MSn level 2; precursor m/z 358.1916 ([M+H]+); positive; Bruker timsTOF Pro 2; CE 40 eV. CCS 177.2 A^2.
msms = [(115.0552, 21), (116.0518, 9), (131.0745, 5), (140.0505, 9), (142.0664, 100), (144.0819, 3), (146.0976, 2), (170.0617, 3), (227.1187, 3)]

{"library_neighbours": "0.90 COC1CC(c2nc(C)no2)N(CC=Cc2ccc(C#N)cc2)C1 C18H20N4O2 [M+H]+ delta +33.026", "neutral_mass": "357.1841", "formula": "C23H23N3O", "groups": "amide; aniline nitrogen; nitrile; benzene ring", "smiles": "c1(C#N)ccc(C2(C(=O)N3CCCN4c5ccccc5CC4C3)CC2)cc1"}
